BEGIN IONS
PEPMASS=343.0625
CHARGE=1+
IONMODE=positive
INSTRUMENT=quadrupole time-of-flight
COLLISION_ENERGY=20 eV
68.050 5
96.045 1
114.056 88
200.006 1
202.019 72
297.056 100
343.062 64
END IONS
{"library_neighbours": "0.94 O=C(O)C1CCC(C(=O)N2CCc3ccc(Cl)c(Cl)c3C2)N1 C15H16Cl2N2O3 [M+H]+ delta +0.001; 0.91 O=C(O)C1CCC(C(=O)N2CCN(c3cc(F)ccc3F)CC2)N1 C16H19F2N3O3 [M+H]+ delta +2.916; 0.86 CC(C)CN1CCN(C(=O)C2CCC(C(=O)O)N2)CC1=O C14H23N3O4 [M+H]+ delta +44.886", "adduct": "[M+H]+", "formula": "C15H16Cl2N2O3", "precursor_ion": "C15H17Cl2N2O3+", "groups": "carboxylic acid, amide, secondary amine, benzene ring, pyrrolidine, aryl chloride", "smiles": "C(=O)(C1CCC(C(=O)O)N1)N1CCc2c(ccc(Cl)c2Cl)C1"}
